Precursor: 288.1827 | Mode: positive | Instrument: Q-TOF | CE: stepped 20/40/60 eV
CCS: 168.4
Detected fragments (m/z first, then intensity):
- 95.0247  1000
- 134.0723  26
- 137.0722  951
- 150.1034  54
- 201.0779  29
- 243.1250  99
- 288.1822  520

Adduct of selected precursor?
[M+H]+
MolecularFormula:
C15H21N5O
SMILES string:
c1cnc(N(C)C)c(N(C)C(=O)c2ccn(C(C)C)n2)c1
